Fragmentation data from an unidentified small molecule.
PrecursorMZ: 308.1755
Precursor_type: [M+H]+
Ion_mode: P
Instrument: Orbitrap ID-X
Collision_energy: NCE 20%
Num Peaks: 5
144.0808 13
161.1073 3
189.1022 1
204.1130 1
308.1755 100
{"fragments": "144.0808 C10H10N+", "formula": "C19H21N3O", "groups": "urea, benzene ring, pyridine, pyrrolidine", "smiles": "CC(NC(=O)N1CCC2Cc3ncccc3C21)c1ccccc1"}
